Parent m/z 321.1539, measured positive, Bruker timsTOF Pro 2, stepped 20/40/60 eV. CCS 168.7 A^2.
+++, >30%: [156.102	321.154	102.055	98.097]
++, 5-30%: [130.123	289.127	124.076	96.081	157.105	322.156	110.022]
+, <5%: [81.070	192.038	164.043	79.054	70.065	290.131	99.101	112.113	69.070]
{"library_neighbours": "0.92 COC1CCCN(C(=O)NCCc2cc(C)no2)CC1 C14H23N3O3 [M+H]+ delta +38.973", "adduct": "[M+H]+", "neutral_mass": "320.1460", "candidate_formulas": "C14H24O8 (-1.5 ppm), C13H19F3N4O2 (+1.9 ppm), C11H16N10O2 (+2.7 ppm), C15H25FO4S (+2.7 ppm), C8H22F2N6O3S (+7.5 ppm); 35 CHNOPSFCl formulas within 10 ppm", "formula": "C13H19F3N4O2", "fragments": "289.127 C12H16F3N4O+; 192.038 C6H5F3N3O+; 156.102 C8H14NO2+; 130.123 C7H16NO+; 124.076 C7H10NO+; 98.097 C6H12N+; 96.081 C6H10N+; 81.070 C6H9+", "smiles": "N(C(=O)N1CCCC(COC)C1)c1cnn(CC(F)(F)F)c1"}
